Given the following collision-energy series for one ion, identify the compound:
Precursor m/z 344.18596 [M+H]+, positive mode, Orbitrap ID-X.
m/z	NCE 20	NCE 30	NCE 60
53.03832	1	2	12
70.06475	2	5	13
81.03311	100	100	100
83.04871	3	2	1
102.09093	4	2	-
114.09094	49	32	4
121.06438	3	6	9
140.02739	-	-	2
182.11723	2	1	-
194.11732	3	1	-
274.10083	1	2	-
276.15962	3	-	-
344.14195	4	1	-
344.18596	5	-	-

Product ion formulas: 114.09094 C6H12NO+; 81.03311 C5H5O+; 70.06475 C4H8N+; 53.03832 C4H5+
MolecularFormula: C20H25NO4
Structure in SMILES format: COc1ccc(CCC(=O)N(Cc2ccco2)C2CCOCC2)cc1
